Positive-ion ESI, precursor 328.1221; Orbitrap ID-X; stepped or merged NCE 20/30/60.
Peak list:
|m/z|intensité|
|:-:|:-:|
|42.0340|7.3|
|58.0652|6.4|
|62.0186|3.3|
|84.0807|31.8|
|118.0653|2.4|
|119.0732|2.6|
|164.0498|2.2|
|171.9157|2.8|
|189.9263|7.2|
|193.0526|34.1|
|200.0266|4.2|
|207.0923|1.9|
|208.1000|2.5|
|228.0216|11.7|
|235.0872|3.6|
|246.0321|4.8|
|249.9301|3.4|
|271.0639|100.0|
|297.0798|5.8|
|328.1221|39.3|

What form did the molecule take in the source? [M+H]+
From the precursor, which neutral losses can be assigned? CH5N (methylamine) to 297.0798
What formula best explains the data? C18H18ClN3O
What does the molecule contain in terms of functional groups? tertiary amine, benzene ring, piperazine, aryl chloride
Common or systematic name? loxapine
Output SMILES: CN1CCN(C2=Nc3ccccc3Oc3ccc(Cl)cc32)CC1
